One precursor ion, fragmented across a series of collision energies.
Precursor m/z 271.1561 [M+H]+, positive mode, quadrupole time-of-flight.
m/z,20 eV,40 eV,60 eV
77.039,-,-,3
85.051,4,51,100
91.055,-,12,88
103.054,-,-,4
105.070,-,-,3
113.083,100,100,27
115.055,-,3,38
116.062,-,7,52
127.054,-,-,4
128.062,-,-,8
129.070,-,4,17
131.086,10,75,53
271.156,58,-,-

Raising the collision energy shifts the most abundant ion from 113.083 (C4H9N4+) to 85.051 (C2H5N4+).
{"fragments": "131.086 C10H11+; 129.070 C10H9+; 116.062 C9H8+; 115.055 C9H7+; 113.083 C4H9N4+; 91.055 C7H7+; 85.051 C2H5N4+", "formula": "C15H18N4O", "smiles": "CCn1cnnc1NC(=O)Cc1ccc2c(c1)CCC2", "name": "2-(2,3-dihydro-1H-inden-5-yl)-N-(4-ethyl-4H-1,2,4-triazol-3-yl)acetamide"}
